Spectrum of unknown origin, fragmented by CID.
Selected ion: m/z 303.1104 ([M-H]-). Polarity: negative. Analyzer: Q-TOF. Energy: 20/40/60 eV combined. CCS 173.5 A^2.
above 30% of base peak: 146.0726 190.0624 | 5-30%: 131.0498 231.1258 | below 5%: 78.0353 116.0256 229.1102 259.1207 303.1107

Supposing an [M-H]- ion, M works out to 303.1104 + 1.0073 = 304.1177 Da.
Entry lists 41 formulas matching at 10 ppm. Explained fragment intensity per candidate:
C7H22ClN6O3P -0.9 ppm, 98%
C14H16N4O4 +1.7 ppm, 100%
C12H18F2N4OS +2.4 ppm, 98%
C12H21N2O5P -3.7 ppm, 100%
Result: C14H16N4O4 (+1.7 ppm, RDBE 9). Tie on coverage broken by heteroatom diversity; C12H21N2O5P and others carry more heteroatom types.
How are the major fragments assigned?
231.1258 C12H15N4O-, loss of C2O3
146.0726 C8H8N3-, loss of C6H7NO4
Confirmed: n1cc2c(C(=O)N3CCOCC3C(=O)O)cc(C)nc2n1C (C14H16N4O4).
